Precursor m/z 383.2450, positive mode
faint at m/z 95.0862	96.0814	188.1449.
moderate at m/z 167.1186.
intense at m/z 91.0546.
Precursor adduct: [M+H]+. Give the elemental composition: C22H30N4O2. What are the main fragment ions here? 167.1186 C9H15N2O+; 96.0814 C6H10N+; 91.0546 C7H7+. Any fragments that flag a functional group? 91.0546 = benzyl/tropylium. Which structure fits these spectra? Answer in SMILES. CCc1onc(C)c1NC(=O)N1CCC2(CCN(Cc3ccccc3)CC2)C1. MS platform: Bruker timsTOF Pro 2. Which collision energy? 60 eV. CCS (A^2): 201.1.
